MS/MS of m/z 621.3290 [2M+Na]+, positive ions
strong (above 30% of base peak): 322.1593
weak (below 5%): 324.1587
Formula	C16H23F2NO2
Precursor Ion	C32H46F4N2NaO4+
Instrument	Bruker timsTOF Pro 2
Collision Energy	40 eV
Ccs	242.6
